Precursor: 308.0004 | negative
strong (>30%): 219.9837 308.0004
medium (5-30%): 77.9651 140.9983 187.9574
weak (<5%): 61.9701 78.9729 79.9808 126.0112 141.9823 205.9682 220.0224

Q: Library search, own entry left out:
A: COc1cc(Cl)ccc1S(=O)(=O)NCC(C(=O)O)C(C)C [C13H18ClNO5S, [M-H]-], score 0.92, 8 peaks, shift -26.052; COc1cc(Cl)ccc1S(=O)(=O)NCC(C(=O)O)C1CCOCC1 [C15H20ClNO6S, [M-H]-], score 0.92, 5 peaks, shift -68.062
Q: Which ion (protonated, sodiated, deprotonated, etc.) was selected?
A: [M-H]-
Q: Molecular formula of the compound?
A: C10H12ClNO6S
Q: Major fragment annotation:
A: 219.9837 C7H7ClNO3S-; 205.9682 C6H5ClNO3S-; 187.9574 C6H3ClNO2S-; 79.9808 H2NO2S-; 77.9651 NO2S-
Q: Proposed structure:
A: COc1cc(Cl)ccc1S(=O)(=O)NCC(O)C(=O)O
Q: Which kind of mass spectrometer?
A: Orbitrap ID-X
Q: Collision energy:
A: NCE 20/30/60 merged
